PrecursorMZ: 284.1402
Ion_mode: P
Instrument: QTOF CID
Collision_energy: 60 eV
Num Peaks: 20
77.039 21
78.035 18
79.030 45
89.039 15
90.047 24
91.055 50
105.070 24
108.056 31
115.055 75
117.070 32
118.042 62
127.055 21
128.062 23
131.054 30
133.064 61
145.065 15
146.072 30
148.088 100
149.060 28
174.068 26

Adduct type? [M+H]+. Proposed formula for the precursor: C16H18N3O2+. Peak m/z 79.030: C4H3N2+. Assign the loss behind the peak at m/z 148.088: C8H8O2. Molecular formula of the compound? C16H17N3O2. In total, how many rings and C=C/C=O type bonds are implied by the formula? 10. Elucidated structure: c1cnc(N2CCCC2c2ccc3c(c2)OCCO3)nc1.
